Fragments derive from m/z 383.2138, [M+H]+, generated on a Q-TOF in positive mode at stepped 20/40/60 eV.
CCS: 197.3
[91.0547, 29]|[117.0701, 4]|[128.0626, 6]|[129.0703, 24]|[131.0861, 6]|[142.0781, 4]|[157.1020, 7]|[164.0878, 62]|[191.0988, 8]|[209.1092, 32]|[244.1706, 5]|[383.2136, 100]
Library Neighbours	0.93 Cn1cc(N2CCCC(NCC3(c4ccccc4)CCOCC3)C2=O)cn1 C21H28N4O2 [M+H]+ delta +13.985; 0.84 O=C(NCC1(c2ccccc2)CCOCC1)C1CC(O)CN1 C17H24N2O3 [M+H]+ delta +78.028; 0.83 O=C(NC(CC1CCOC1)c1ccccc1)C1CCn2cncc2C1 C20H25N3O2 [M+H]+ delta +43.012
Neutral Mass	382.2057
Formula	C23H27FN2O2
Smiles	O=C1C(NCC2(c3ccccc3)CCOCC2)CCCN1c1cccc(F)c1
